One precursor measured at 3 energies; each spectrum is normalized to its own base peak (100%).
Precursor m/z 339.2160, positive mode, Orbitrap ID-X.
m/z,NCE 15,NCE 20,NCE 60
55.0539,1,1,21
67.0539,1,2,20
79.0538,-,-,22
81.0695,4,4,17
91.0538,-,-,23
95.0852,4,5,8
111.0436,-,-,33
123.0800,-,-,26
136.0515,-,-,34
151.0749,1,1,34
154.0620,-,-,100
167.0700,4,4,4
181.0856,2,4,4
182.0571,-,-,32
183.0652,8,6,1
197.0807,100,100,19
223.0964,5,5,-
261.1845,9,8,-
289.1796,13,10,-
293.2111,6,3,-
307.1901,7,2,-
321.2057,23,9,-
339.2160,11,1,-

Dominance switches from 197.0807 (C10H13O4+) to 154.0620 (C8H10O3+) across the collision energy range.
1. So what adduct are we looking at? [M+H]+
2. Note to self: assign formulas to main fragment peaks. 321.2057 C19H29O4+; 289.1796 C18H25O3+; 197.0807 C10H13O4+; 182.0571 C9H10O4+; 154.0620 C8H10O3+; 151.0749 C9H11O2+; 136.0515 C8H8O2+; 123.0800 C8H11O+
3. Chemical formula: C19H30O5
4. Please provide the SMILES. COC1=C(OC)C(=O)C(CCCCCCCCCCO)=C(C)C1=O
5. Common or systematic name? idebenone
